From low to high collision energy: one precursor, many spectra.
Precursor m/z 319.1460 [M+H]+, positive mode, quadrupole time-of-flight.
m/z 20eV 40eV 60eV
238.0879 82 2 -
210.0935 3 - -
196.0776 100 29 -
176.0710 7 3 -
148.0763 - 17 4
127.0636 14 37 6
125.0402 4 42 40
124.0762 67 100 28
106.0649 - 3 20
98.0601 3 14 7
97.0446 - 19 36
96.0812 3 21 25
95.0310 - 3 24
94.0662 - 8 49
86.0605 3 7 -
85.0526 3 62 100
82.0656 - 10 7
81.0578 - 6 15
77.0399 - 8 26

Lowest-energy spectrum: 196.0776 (C10H11FNO2+) on top. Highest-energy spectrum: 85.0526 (C4H7NO+) on top.
Major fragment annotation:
238.0879 C12H13FNO3+, 196.0776 C10H11FNO2+, 127.0636 C6H9NO2+, 125.0402 C7H6FO+, 124.0762 C7H10NO+, 106.0649 C7H8N+, 98.0601 C5H8NO+, 97.0446 C6H6F+
Composition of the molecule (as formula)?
C17H19FN2O3
Candidate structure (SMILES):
Cn1cccc1C1COCCN1C(=O)COc1ccccc1F
